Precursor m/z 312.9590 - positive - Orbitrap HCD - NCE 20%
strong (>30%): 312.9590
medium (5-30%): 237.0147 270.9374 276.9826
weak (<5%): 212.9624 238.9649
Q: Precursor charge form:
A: [M+H]+
Q: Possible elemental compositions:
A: C8H4ClF3N4S2 (-0.2 ppm), C8H5ClO11 (-1.0 ppm), C11H6ClN2O3PS (-2.6 ppm), C12H6Cl2N2O2S (-3.1 ppm), C6H8F3O5PS2 (+4.6 ppm); 30 CHNOPSFCl formulas within 5 ppm
Q: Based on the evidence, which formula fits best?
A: C8H4ClF3N4S2
Q: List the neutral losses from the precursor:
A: ClH (hydrogen chloride) to 276.9826
Q: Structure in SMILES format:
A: Nc1nnc(Sc2ncc(C(F)(F)F)cc2Cl)s1
